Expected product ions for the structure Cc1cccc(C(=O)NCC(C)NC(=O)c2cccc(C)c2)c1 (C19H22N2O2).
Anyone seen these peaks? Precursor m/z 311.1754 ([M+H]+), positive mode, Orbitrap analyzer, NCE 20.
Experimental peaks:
311.1759 ... 12
293.1655 ... 5
176.1071 ... 41
175.1231 ... 100
119.0490 ... 36
58.0650 ... 7
